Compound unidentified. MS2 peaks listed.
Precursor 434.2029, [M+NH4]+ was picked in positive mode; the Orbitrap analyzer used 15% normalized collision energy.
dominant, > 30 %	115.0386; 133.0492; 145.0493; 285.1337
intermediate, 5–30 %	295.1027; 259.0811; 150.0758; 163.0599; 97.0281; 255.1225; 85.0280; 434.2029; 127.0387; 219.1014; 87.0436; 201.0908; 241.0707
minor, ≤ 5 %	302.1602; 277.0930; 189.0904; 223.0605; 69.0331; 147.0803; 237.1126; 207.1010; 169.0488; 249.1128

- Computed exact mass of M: 416.1682
- Annotated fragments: 295.1027 C11H19O9+; 285.1337 C14H21O6+; 259.0811 C11H15O7+; 163.0599 C6H11O5+; 145.0493 C6H9O4+; 133.0492 C5H9O4+; 115.0386 C5H7O3+; 97.0281 C5H5O2+
- Fragment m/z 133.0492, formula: C5H9O4+
- Determine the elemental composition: C19H28O10
- To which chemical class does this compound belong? Organic oxygen compounds > Organooxygen compounds > Carbohydrates and carbohydrate conjugates
- Inferred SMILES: OCC1(O)COC(OCC2OC(OCCc3ccccc3)C(O)C(O)C2O)C1O
- Name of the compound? Icariside D1
- Reported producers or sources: Atractylodes lancea, Atractylodes japonica, Helichrysum arenarium
